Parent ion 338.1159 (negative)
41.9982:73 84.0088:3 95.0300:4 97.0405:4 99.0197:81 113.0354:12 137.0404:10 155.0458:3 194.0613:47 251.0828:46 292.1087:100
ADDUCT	[M+HCOO]-
FORMULA	C14H16FN3O3
FRAGMENTS	137.0404 C8H6FO-; 113.0354 C4H5N2O2-; 97.0405 C4H5N2O-; 95.0300 C6H4F-; 41.9982 CNO-
DIAGNOSTIC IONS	41.9982 = cyanate
SMILES	Cc1nocc1NC(=O)NCC(C)(O)c1ccc(F)cc1
INSTRUMENT	Orbitrap ID-X, MSn scans merged into one pseudo-MS2
COLLISION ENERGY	NCE 15/20/40/60 merged
